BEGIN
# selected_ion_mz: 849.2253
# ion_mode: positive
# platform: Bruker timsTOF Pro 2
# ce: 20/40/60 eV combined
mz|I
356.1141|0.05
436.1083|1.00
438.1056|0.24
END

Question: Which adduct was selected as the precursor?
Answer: [2M+Na]+
Question: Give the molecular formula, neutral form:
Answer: C18H24ClN3O4S
